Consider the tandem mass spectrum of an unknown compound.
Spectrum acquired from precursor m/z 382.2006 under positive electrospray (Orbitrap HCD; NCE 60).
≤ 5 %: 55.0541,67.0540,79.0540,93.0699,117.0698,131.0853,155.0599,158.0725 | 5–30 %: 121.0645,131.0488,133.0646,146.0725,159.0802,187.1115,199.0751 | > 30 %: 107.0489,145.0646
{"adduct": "[M+NH4]+", "formula": "C23H24O4", "smiles": "CC(=O)Oc1ccc(C(=C2CCCCC2)c2ccc(OC(C)=O)cc2)cc1", "name": "cyclofenil"}
